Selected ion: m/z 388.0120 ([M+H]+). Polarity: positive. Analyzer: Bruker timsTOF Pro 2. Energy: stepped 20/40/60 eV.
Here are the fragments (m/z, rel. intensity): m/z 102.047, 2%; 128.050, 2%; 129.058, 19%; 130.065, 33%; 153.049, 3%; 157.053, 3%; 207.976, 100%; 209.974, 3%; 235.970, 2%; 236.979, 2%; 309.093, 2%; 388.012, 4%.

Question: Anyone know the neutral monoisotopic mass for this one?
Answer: 387.0041
Question: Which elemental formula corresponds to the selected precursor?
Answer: C17H15BrN3OS+
Question: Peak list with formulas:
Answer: 207.976 C9H7BrN+, 130.065 C9H8N+, 129.058 C9H7N+
Question: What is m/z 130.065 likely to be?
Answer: C9H8N+
Question: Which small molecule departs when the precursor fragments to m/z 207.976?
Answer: C8H8N2OS
Question: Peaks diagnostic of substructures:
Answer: 130.065 = indolylmethyl (quinolinium)
Question: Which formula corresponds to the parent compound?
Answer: C17H14BrN3OS
Question: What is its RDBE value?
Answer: 12
Question: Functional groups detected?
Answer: amide; nitrile; benzene ring; indole; thiophene; aryl bromide
Question: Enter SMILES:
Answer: CCc1cc(C#N)c(NC(=O)Cc2c[nH]c3cc(Br)ccc23)s1
